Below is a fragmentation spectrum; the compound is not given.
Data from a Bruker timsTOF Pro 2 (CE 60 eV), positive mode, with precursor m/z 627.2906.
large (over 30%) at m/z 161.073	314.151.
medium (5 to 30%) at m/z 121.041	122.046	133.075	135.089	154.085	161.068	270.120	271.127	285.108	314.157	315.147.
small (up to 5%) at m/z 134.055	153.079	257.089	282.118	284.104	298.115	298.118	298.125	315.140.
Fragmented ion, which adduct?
[2M+H]+
Molecular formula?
C17H19N3O3
Deduced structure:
COc1cc(NC(=O)c2ccc(NC3CC3)nc2)cc(OC)c1
